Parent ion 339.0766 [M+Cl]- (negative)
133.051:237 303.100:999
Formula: C16H12N6O
Fragments: 303.100 C16H11N6O-, 133.051 C6H5N4-
Instrument: Orbitrap ID-X
Collision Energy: NCE 20
